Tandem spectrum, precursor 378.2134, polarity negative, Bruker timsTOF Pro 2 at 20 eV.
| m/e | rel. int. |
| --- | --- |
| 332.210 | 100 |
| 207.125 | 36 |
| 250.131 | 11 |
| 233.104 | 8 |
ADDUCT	[M+HCOO]-
FORMULA	C17H27N5O2
NEUTRAL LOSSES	CH2O2 (formic acid from the adduct) to 332.210
GROUPS	amide, urea, pyrazole
SMILES	C=CCC(CC)NC(=O)Nc1cnn(CC(=O)NC2CCCC2)c1
